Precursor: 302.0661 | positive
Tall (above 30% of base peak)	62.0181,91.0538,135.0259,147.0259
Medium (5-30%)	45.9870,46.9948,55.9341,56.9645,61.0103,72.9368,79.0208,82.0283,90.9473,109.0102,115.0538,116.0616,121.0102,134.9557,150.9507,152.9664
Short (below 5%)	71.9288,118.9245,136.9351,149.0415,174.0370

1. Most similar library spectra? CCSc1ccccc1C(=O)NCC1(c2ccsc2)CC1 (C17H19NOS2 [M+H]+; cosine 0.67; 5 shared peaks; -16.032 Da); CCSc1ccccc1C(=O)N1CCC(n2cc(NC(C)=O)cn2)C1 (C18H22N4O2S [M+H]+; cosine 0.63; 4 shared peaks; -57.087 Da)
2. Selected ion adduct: [M+H]+
3. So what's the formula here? C16H15NOS2
4. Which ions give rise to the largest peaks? 147.0259 C9H7S+; 135.0259 C8H7S+; 121.0102 C7H5S+; 109.0102 C6H5S+; 82.0283 C4H4NO+
5. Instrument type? Orbitrap ID-X
6. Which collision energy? NCE 60%
